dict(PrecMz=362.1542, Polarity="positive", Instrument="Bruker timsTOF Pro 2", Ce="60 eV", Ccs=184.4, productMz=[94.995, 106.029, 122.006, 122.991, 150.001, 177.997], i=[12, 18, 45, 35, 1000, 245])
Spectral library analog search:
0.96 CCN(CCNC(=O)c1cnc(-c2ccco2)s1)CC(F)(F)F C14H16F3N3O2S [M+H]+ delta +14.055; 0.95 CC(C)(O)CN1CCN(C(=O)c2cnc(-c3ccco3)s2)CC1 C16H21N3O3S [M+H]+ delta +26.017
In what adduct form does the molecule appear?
[M+H]+
What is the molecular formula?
C18H23N3O3S
PRECURSOR_FORMULA:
C18H24N3O3S+
What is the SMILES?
O=C(c1cnc(-c2ccco2)s1)N1CCC(N2CCCOCC2)CC1
